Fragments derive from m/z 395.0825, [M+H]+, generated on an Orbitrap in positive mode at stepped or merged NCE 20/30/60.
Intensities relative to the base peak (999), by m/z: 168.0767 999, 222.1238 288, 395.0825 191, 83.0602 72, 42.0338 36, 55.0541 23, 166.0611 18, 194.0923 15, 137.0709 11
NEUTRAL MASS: 394.0753
PRECURSOR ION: C15H20BrN6O2+
FRAGMENTS: 222.1238 C11H16N3O2+, 168.0767 C7H10N3O2+, 83.0602 C4H7N2+, 42.0338 C2H4N+
FORMULA: C15H19BrN6O2
RDBE: 9
GROUPS: aniline nitrogen, piperidine, pyrimidine, aryl bromide
SMILES: Cn1cc(N2CCC(Nc3ncc(Br)cn3)CC2)c(=O)n(C)c1=O
